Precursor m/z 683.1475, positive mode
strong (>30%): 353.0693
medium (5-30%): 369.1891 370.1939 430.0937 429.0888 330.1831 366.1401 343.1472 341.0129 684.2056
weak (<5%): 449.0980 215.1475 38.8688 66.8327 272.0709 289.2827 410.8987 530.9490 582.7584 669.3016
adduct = [2M+Na]+
formula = C15H14N4O3S
instrument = Bruker timsTOF Pro 2
collision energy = stepped 20/40/60 eV
ccs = 234.1
